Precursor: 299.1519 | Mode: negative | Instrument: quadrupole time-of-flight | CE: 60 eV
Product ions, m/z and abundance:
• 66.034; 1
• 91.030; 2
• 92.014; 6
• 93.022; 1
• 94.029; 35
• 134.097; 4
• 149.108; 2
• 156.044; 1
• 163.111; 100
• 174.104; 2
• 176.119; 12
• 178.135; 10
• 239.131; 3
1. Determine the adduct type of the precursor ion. [M-H]-
2. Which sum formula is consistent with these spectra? C16H20N4O2
3. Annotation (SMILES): n1(C)nc(C2CCCCC2)cc1NC(=O)c1cccnc1O
